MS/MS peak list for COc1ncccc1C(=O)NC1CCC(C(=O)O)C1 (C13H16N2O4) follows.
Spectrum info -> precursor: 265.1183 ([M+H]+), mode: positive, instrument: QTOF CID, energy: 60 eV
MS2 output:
#Peak m/z	INTENSITY
78.0344	100
80.0505	13
93.0214	6
106.0292	9
108.0446	22
136.0396	33
Collision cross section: 155.9
